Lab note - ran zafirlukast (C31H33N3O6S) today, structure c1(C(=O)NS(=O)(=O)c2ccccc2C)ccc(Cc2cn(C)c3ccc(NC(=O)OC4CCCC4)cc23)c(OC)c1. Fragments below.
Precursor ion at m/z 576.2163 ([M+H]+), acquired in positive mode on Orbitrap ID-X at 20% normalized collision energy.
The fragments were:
dominant, > 30 %: 355.129
intermediate, 5–30 %: 293.129, 311.139, 319.108, 423.192, 464.164
minor, ≤ 5 %: 146.083, 159.092, 318.079, 337.119
